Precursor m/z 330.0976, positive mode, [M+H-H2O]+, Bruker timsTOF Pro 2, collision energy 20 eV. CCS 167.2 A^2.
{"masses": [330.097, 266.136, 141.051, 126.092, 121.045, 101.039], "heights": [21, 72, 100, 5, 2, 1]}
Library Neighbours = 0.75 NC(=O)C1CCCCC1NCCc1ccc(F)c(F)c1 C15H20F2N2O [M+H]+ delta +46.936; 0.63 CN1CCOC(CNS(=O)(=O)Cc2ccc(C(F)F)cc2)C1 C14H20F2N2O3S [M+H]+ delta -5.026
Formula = C15H19F2NO4S
Fragments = 141.051 C8H7F2+, 126.092 C7H12NO+
Rdbe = 6
Smiles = O=C(O)CC1CCCN(S(=O)(=O)CCc2c(F)cccc2F)C1
